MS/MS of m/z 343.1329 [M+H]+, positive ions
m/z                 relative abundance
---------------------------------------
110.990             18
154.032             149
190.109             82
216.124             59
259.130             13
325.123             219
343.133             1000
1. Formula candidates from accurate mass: C23H18O3 (+0.1 ppm), C16H18N6OS (-1.9 ppm), C15H22N2O5S (+2.0 ppm); 37 CHNOPSFCl formulas within 5 ppm
2. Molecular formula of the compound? C16H18N6OS
3. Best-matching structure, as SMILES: Cc1cc(C)n(-c2ccc(NCCNC(=O)c3cccs3)nn2)n1
4. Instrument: Orbitrap ID-X
5. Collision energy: 20% (normalized)
